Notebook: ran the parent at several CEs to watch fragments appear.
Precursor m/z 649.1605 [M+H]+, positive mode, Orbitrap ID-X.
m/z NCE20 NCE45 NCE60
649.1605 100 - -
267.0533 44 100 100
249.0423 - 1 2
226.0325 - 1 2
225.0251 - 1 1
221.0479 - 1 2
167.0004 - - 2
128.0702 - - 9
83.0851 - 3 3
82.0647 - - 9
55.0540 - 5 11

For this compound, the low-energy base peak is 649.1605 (C29H35Cl2N6O3S2+) and the high-energy base peak is 267.0533 (C12H12ClN2O3+).
1. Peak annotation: 267.0533 C12H12ClN2O3+; 55.0540 C4H7+
2. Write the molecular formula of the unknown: C29H34Cl2N6O3S2
3. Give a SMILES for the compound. O=C(Nc1nc(-c2cc(Cl)cs2)c(N2CCN(C3CCCCC3)CC2)s1)c1cnc(N2CCC(C(=O)O)CC2)c(Cl)c1
4. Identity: Avatrombopag
